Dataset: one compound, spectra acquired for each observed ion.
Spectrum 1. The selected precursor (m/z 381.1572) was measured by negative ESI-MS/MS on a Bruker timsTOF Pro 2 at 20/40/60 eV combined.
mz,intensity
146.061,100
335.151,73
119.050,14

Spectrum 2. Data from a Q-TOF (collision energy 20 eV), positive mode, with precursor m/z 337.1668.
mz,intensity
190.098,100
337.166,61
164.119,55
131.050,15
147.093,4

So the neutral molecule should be 336.1590 from 381.1572 as [M+HCOO]-, 336.1595 from 337.1668 as [M+H]+.
{"formula": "C19H20N4O2", "fragments": "from the [M+H]+ precursor, 190.098 C10H12N3O+; 164.119 C9H14N3+; 147.093 C9H11N2+; 131.050 C9H7O+", "smiles": "O=C(NCc1cc2ccccc2o1)NC1CCN(c2ccccn2)C1"}
